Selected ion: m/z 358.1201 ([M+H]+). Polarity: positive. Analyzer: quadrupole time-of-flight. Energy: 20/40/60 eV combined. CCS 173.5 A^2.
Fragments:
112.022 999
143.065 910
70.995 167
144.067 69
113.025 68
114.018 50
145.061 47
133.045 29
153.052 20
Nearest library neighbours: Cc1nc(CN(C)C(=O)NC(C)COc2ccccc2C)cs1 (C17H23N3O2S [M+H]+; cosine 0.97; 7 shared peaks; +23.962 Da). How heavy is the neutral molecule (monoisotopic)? 357.1123. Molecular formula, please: C16H18F3N3OS. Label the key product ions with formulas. 112.022 C5H6NS+. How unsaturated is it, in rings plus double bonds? 8. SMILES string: Cc1nc(CN(C)C(=O)NC(C)c2cccc(C(F)(F)F)c2)cs1.
